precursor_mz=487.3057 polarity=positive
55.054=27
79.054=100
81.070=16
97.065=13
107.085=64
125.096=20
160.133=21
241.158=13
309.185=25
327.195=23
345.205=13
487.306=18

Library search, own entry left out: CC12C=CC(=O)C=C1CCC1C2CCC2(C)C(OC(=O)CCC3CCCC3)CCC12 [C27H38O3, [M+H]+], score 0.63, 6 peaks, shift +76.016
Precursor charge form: [M+H]+
Formula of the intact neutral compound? C29H42O6
Formula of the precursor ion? C29H43O6+
What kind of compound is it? Pregnane steroids
In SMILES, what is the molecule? CC12CCC(=O)C=C1CCC1C2C(O)CC2(C)C1CCC2(O)C(=O)COC(=O)CCC1CCCC1
Proposed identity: Hydrocortisone cypionate
MS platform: Orbitrap ID-X
Which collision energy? merged NCE 20/30/60
